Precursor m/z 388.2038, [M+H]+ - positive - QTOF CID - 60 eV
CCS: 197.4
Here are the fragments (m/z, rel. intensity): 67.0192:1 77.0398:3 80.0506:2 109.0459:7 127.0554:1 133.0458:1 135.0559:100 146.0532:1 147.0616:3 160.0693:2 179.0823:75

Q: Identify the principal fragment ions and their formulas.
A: 135.0559 C7H7N2O+; 109.0459 C7H6F+
Q: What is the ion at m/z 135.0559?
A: C7H7N2O+
Q: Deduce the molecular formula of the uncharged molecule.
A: C21H26FN3O3
Q: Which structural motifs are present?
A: amide; alcohol; benzene ring; piperidine; pyrazole; aryl fluoride
Q: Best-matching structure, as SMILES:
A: CC1Cc2c(C(=O)N3CCC(O)(Cc4cccc(F)c4)CC3)n[nH]c2C(C)O1
